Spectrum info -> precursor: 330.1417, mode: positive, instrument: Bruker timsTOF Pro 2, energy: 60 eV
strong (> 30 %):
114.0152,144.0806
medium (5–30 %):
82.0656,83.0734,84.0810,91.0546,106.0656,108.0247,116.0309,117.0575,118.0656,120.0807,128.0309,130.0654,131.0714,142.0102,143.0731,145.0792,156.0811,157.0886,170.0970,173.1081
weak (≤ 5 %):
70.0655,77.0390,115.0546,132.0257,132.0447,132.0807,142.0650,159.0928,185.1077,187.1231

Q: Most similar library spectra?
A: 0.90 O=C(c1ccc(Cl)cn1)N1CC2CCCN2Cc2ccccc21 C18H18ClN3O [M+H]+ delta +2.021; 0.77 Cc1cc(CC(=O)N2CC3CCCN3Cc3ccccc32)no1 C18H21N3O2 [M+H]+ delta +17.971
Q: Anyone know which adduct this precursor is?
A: [M+H]+
Q: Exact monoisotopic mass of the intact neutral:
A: 329.1340
Q: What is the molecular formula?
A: C18H17F2N3O
Q: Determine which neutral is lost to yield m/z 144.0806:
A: C8H8F2N2O
Q: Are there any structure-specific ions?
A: 91.0546 = benzyl/tropylium
Q: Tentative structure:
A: O=C(c1ncc(F)cc1F)N1CC2CCCN2Cc2ccccc21
